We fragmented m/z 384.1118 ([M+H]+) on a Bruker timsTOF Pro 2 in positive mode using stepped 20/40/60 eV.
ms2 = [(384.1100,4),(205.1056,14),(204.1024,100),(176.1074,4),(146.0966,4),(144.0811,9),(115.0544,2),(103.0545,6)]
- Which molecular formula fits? C20H18ClN3O3
- Enter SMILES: COC(=O)C1CN(Cc2nnc(-c3ccc(Cl)cc3)o2)Cc2ccccc21
